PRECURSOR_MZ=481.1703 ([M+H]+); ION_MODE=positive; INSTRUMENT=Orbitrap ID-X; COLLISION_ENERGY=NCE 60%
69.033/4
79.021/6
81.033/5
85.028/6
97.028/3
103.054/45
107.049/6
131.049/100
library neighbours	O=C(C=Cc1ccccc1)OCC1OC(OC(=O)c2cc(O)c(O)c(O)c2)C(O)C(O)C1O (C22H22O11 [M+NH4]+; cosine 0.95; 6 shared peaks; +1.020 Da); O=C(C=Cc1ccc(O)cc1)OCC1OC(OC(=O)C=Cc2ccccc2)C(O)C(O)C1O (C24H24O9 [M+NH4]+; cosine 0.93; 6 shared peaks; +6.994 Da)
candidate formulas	C23H28O11 (-0.3 ppm), C25H31ClFO4P (-0.5 ppm), C20H34ClF4O2PS (-2.4 ppm); 164 CHNOPSFCl formulas within 5 ppm
formula	C23H28O11
precursor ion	C23H29O11+
groups	ester, alcohol, methoxy, glycoside, benzene ring
smiles	COC(=O)C1=CC(O)C(O)C(OC2OC(COC(=O)C=Cc3ccccc3)C(O)C(O)C2O)C1
